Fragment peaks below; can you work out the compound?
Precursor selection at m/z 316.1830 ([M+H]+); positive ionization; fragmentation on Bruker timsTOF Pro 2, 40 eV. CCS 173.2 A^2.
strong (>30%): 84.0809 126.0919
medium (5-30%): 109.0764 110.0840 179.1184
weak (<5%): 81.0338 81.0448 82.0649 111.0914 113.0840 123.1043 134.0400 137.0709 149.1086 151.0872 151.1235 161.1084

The [M+H]+ assignment implies a neutral mass of 316.1830 - 1.0073 = 315.1757 Da.
Mass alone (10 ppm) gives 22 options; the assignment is C18H22FN3O, error +3.3 ppm, RDBE 9.
Observed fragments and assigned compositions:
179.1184 C10H15N2O+, loss of C8H8FN
151.0872 C8H11N2O+, loss of C10H12FN
126.0919 C7H12NO+, loss of C11H11FN2
110.0840 C6H10N2+, loss of C12H13FNO
109.0764 C6H9N2+, loss of C12H14FNO
84.0809 C5H10N+, loss of C13H13FN2O
81.0338 C5H5O+, loss of C13H18FN3
The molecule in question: N-({1-[(4-cyano-2-fluorophenyl)methyl]pyrrolidin-2-yl}methyl)-N-cyclopropylacetamide (C18H22FN3O), SMILES CC(=O)N(CC1CCCN1Cc1ccc(C#N)cc1F)C1CC1.
